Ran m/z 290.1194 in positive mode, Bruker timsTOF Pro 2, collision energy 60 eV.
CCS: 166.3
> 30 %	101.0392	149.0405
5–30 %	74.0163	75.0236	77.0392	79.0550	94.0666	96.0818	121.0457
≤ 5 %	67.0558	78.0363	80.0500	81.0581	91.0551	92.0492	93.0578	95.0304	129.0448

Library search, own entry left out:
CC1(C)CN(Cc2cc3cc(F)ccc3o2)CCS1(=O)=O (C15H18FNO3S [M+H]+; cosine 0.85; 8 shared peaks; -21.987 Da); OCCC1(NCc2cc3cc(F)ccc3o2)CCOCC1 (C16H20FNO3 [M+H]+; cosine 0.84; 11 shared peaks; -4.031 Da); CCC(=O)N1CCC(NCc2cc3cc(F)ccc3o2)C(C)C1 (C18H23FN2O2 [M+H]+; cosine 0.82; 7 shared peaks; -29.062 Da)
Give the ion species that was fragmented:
[M+H]+
If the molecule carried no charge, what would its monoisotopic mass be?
289.1114
Candidate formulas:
C13H17F2NO4 (-1.5 ppm), C16H16FNO3 (+2.4 ppm), C7H21FN5O2PS (-5.7 ppm), C14H13F2N5 (-6.2 ppm), C8H21ClFN5OS (-6.3 ppm); 29 CHNOPSFCl formulas within 10 ppm
What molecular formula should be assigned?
C16H16FNO3
Predicted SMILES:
O=C(Cc1coc2cc(F)ccc12)N1CC(O)C2(CC2)C1
